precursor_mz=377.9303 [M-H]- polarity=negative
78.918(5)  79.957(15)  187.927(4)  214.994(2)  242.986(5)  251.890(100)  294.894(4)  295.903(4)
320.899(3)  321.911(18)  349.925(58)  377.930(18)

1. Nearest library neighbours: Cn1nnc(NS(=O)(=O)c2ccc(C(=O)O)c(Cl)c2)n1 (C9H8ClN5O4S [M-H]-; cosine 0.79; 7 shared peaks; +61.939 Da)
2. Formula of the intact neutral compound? C9H7BrFN5O4S
3. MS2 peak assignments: 295.903 C7H4BrFNO4S-; 79.957 O3S-; 78.918 Br-
4. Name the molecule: 5-bromo-2-fluoro-3-[(2-methyl-2H-1,2,3,4-tetrazol-5-yl)sulfamoyl]benzoic acid
5. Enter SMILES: Cn1nnc(NS(=O)(=O)c2cc(Br)cc(C(=O)O)c2F)n1
6. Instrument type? Bruker timsTOF Pro 2
7. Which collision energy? 20/40/60 eV combined
8. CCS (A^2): 176.8
